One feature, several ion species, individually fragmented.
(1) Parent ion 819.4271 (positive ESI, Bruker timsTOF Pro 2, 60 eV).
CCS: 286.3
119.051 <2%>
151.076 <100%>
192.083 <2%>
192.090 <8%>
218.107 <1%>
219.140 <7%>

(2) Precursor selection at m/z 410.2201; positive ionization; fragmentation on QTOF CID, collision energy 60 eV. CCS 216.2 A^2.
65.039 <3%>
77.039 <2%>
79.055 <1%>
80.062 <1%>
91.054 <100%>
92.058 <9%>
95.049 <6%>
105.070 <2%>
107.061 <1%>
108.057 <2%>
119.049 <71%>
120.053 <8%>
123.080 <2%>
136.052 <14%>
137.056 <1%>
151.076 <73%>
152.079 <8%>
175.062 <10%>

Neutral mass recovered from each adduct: 409.2099 from 819.4271 as [2M+H]+, 409.2128 from 410.2201 as [M+H]+.
FORMULA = C22H27N5O3
FRAGMENTS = from the [M+H]+ precursor, 175.062 C8H7N4O+; 151.076 C9H11O2+; 119.049 C8H7O+; 95.049 C6H7O+; 91.054 C7H7+
SMILES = COc1cc(C(C)NC(=O)c2nc3nc(C)cc(C)n3n2)ccc1OC1CCCC1
